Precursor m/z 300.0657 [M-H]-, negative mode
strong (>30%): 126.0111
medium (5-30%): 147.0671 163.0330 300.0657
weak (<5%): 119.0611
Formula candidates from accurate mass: C14H12ClN5O (-0.2 ppm), C8H13F2N3O7 (+2.7 ppm), C10H13FN5O3P (-3.4 ppm), C13H16ClNO5 (+4.2 ppm); 26 CHNOPSFCl formulas within 5 ppm
Determine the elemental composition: C14H12ClN5O
Precursor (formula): C14H11ClN5O-
Major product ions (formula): 147.0671 C7H7N4-, 126.0111 C6H5ClN-
Sum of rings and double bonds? 11
Can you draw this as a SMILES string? Cn1nnc2cc(NC(=O)Nc3ccc(Cl)cc3)ccc21
MS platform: Orbitrap ID-X
Which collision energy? 15% (normalized)
